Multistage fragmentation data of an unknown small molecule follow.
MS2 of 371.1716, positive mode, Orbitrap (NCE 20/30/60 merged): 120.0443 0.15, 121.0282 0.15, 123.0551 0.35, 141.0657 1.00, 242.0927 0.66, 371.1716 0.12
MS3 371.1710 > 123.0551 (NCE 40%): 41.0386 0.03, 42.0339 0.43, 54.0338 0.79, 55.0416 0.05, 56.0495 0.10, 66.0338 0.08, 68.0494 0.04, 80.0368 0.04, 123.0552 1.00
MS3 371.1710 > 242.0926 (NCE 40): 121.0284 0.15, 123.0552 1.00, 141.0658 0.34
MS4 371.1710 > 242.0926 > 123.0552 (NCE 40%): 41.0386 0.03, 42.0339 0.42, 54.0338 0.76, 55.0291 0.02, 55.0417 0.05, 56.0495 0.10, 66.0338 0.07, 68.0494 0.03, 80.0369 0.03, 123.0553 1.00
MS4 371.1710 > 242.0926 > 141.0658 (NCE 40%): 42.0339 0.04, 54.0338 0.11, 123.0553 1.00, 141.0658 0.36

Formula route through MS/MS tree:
C19H23N4O4+ -(C13H16N2O3)-> C6H7N2O+
C19H23N4O4+ -(C6H11NO2)-> C13H12N3O2+ -(C7H5NO)-> C6H7N2O+
{"adduct": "[M+H]+", "formula": "C19H22N4O4", "smiles": "Cc1cc(C(=O)Nc2ccc(C(=O)N3CCC(C(=O)O)CC3)cc2)nn1C"}
